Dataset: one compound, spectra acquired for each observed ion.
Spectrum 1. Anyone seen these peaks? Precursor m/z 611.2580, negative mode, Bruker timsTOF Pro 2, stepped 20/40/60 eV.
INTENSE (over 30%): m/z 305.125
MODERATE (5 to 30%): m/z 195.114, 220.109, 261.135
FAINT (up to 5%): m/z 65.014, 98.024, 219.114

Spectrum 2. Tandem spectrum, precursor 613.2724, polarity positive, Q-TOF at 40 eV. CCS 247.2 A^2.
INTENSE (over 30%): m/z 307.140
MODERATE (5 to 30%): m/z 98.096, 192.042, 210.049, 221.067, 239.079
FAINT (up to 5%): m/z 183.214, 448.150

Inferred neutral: 306.1326 from 611.2580 as [2M-H]-; 306.1326 from 613.2724 as [2M+H]+
State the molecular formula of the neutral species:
C14H18N4O4
Major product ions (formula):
from the [2M-H]- precursor, 305.125 C14H17N4O4-; 261.135 C13H17N4O2-; 195.114 C10H15N2O2-
Which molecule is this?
5-(1-cyclopentyl-5-oxopyrrolidine-3-amido)-1H-pyrazole-3-carboxylic acid
SMILES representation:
O=C(O)c1cc(NC(=O)C2CC(=O)N(C3CCCC3)C2)[nH]n1
